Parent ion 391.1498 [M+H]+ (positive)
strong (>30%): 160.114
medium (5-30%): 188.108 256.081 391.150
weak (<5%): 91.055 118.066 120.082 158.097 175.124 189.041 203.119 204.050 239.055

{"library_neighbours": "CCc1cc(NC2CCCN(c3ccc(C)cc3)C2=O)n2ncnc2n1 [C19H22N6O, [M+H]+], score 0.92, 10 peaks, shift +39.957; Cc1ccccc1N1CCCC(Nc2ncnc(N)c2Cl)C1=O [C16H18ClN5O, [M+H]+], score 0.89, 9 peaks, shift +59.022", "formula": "C18H17F3N6O", "smiles": "Cc1ccc(N2CCCC(Nc3cc(C(F)(F)F)nc4ncnn34)C2=O)cc1", "instrument": "Bruker timsTOF Pro 2", "collision_energy": "40 eV", "ccs": "195.2"}
